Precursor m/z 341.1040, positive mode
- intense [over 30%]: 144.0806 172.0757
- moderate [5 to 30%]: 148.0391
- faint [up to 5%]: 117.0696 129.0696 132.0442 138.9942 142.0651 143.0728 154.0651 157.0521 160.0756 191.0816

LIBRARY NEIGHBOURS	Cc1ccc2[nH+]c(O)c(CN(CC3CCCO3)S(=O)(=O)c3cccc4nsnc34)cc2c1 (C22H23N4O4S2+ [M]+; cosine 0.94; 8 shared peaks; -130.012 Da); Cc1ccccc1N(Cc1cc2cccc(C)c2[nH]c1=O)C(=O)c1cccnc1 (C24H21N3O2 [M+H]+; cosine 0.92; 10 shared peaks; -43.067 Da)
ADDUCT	[M+H]+
CANDIDATE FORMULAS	C13H12N10S (0.0 ppm), C19H17ClN2O2 (-3.3 ppm), C12H22ClN2O5P (+3.6 ppm); 47 CHNOPSFCl formulas within 5 ppm
FORMULA	C19H17ClN2O2
GROUPS	amide, benzene ring, pyridine, aryl chloride
SMILES	Cc1ccc2cc(CN(C)C(=O)c3cccc(Cl)c3)c(=O)[nH]c2c1
INSTRUMENT	Orbitrap ID-X
COLLISION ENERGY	60% (normalized)
